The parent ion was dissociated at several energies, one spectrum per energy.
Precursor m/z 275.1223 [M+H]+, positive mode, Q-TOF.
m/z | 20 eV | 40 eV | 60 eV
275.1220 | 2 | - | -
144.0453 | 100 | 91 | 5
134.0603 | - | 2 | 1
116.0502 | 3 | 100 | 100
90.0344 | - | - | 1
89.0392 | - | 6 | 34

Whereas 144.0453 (C9H6NO+) is the most intense fragment under gentle conditions, 116.0502 (C8H6N+) prevails under harsh ones.
1. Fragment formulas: 144.0453 C9H6NO+; 116.0502 C8H6N+
2. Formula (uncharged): C15H18N2OS
3. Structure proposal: CC1SCCN(C(=O)c2cccc3cc[nH]c23)C1C
4. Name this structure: 7-(2,3-dimethylthiomorpholine-4-carbonyl)-1H-indole
